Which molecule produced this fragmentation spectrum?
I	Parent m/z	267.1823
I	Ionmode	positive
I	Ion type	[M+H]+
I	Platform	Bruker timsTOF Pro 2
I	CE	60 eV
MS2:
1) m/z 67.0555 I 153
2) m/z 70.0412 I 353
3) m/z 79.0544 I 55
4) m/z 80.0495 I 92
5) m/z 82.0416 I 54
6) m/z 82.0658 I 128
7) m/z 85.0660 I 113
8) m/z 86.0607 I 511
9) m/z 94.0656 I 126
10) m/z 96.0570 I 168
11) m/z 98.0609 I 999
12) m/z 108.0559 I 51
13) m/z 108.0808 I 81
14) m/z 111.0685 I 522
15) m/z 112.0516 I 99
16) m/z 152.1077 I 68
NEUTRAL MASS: 266.1743
PRECURSOR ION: C13H23N4O2+
FORMULA: C13H22N4O2
GROUPS: tertiary amine; morpholine
NAME: 4-[(3-ethoxycyclobutyl)methyl]-3-(1H-1,2,4-triazol-3-yl)morpholine
SMILES: O(CC)C1CC(CN2CCOCC2c2nc[nH]n2)C1
